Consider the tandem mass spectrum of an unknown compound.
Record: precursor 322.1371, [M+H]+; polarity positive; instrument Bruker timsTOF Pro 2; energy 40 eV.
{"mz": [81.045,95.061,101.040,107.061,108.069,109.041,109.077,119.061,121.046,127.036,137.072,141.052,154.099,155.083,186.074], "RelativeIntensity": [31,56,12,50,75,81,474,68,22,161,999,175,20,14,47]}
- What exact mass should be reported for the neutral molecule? 321.1289
- Give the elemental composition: C16H17F2N3O2
- 2D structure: O=C(CCc1ccc(F)cc1F)NC1(c2ncc[nH]2)CCOC1
